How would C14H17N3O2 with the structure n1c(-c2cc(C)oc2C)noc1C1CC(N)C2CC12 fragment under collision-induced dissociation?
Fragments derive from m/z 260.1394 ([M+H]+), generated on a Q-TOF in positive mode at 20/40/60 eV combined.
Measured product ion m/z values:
dominant, over 30%:
260.139
intermediate, 5 to 30%:
77.039	79.055	81.071	109.062	124.075	163.052	180.082
minor, up to 5%:
78.047	80.051	107.047	110.098	154.096	162.068	166.094	212.108
